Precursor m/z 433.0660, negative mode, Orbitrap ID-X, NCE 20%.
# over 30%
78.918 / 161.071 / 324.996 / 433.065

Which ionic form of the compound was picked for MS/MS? [M-H]-
Top-ranked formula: C22H19BrN4O
Suggested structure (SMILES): c1ncccc1CNC(=O)CCc1c(-c2ccc(Br)cc2)nc2ccccn12
Any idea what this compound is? 3-[2-(4-BROMOPHENYL)IMIDAZO[1,2-A]PYRIDIN-3-YL]-N-[(PYRIDIN-3-YL)METHYL]PROPANAMIDE
